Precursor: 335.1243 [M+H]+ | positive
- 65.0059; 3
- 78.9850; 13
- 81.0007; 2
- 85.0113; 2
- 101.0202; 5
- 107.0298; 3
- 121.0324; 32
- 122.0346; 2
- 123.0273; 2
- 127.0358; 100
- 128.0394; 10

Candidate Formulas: C14H18ClF3N4 (-0.6 ppm), C11H21F3N2O4S (-1.2 ppm), C14H20F2N2O3S (+2.3 ppm); 78 CHNOPSFCl formulas within 10 ppm
Formula: C14H20F2N2O3S
Smiles: c1c(F)ccc(F)c1C(CC)NC(=O)NCCCS(C)(=O)=O
Instrument: Bruker timsTOF Pro 2
Collision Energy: 60 eV
Ccs: 172.6
